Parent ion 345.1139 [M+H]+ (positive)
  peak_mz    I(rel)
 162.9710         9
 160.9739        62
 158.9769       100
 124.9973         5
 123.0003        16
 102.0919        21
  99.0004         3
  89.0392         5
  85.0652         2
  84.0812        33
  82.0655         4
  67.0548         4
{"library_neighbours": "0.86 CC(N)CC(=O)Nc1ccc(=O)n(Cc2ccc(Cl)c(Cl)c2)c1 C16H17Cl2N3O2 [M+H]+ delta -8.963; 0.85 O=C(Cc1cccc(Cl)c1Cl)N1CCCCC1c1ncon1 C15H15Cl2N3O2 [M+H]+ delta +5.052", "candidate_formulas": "C16H22Cl2N2O2 (+2.3 ppm), C12H15ClF2N8 (-2.9 ppm), C8H18F5N4O3P (+8.6 ppm); 92 CHNOPSFCl formulas within 10 ppm", "formula": "C16H22Cl2N2O2", "smiles": "CCCC(NC(=O)N1CCCC1CO)c1ccc(Cl)c(Cl)c1", "instrument": "Bruker timsTOF Pro 2", "collision_energy": "60 eV", "ccs": "186.7"}
